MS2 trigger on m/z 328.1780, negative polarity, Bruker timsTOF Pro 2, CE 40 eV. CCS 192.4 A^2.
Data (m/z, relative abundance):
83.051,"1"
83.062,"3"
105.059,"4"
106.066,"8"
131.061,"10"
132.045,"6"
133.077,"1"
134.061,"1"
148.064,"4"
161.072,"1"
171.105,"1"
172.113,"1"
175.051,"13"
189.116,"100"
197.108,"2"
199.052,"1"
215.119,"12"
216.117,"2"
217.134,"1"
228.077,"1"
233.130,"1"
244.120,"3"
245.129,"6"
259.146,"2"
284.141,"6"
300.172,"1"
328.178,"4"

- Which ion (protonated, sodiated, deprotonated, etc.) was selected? [M-H]-
- Deduce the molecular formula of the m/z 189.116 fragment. C10H13N4-
- What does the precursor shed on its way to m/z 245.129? C3H5N3
- What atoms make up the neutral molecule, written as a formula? C17H23N5O2
- Hydrogen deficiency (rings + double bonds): 9
- Candidate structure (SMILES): c1(C(=O)NCc2cnnn2C)ccc(NC(=O)CC(C)C)c(C)c1
